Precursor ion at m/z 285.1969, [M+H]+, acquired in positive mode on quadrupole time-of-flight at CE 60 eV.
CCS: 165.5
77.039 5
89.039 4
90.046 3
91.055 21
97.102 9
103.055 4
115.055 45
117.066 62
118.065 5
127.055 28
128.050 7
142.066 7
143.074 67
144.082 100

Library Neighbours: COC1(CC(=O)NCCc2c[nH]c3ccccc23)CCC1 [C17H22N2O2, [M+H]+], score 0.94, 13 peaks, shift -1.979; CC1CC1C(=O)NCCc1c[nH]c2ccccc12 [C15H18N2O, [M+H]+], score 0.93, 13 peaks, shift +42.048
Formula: C18H24N2O
Fragments: 144.082 C10H10N+, 143.074 C10H9N+, 115.055 C9H7+
Smiles: CCC1(C(=O)NCCc2c[nH]c3ccccc23)CCCC1
Name: 1-ethyl-N-[2-(1H-indol-3-yl)ethyl]cyclopentane-1-carboxamide
